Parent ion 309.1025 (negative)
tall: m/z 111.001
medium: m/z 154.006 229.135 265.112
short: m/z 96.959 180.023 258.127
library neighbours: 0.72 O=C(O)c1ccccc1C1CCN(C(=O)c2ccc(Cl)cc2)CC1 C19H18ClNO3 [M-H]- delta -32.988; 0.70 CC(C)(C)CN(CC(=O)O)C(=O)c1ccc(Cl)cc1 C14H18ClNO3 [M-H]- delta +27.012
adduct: [M-H]-
formula: C15H19ClN2O3
precursor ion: C15H18ClN2O3-
smiles: CC(C(=O)O)N1CCCN(C(=O)c2ccc(Cl)cc2)CC1
name: 2-[4-(4-chlorobenzoyl)-1,4-diazepan-1-yl]propanoic acid
instrument: Bruker timsTOF Pro 2
collision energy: 40 eV
ccs: 186.7
